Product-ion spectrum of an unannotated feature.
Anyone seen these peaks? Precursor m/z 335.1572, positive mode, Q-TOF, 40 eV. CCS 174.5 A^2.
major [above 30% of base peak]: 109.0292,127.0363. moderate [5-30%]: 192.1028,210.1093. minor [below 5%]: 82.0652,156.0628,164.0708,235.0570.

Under [M+H]+, neutral M equals 335.1572 - 1.0073 = 334.1499 Da.
Of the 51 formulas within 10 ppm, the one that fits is C18H20F2N2O2 (+1.9 ppm, RDBE 9).
Working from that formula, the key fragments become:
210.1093 C12H14F2N+, loss of C6H7NO2
192.1028 C11H14NO2+, loss of C7H7F2N
156.0628 C8H8F2N+, loss of C10H13NO2
127.0363 C7H5F2+, loss of C11H16N2O2
109.0292 C6H5O2+, loss of C12H16F2N2
The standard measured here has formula C18H20F2N2O2 and structure Cc1occc1C(=O)NC1CCN(Cc2cccc(F)c2F)CC1.
